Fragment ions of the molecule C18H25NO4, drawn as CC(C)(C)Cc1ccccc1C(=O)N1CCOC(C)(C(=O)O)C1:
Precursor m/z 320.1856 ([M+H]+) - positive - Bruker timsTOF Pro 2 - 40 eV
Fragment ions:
**+++ >30%** 142.0781 157.1018 175.1123
**++ 5-30%** 117.0707 119.0494 129.0705 131.0862 133.0651 141.0704
**+ <5%** 91.0548 115.0545
Collision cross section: 172.6
